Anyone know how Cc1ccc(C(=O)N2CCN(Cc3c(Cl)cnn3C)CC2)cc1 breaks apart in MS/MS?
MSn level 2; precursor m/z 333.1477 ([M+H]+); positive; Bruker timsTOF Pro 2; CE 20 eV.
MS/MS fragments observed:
x: 91.0544, abundance: 0.03, ann: C7H7+
x: 119.0495, abundance: 1.00, ann: C8H7O+
x: 129.0219, abundance: 0.60, ann: C5H6ClN2+
x: 203.1181, abundance: 0.09, ann: C12H15N2O+
x: 333.1478, abundance: 0.23, ann: C17H22ClN4O+
CCS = 183.2
